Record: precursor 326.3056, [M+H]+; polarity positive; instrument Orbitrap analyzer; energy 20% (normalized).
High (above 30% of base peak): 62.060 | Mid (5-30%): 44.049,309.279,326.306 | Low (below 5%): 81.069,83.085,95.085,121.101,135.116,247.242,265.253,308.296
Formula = C20H39NO2
Class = Amines
Smiles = CCCCCCCCC=CCCCCCCCC(=O)NCCO
Name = n-oleoylethanolamine
